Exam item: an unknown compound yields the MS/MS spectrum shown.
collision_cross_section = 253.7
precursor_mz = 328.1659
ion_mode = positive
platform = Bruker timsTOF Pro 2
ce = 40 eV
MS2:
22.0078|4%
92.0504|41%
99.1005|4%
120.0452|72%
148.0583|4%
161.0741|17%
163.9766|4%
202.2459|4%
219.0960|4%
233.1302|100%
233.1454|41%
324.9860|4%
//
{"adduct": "[M+H]+", "formula": "C18H21N3O3", "smiles": "COC1CC(COc2cccnc2)N(C(=O)c2ccc(C)nc2)C1"}
